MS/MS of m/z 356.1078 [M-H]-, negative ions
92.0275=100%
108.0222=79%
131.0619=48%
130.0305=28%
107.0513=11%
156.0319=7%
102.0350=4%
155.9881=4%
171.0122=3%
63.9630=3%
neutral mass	357.1147
formula	C18H19N3O3S
fragments	171.0122 C7H7O3S-, 155.9881 C4H2N3O2S-, 107.0513 C7H7O-
rdbe	11
smiles	COc1ccc(S(=O)(=O)Nc2cc(C)nn2-c2ccc(C)cc2)cc1
instrument	Bruker timsTOF Pro 2
collision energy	60 eV
ccs	189.0
